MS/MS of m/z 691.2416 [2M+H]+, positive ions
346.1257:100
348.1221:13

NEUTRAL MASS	345.1181
FORMULA	C14H23N3O3S2
INSTRUMENT	Bruker timsTOF Pro 2
COLLISION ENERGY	20 eV
CCS	248.4
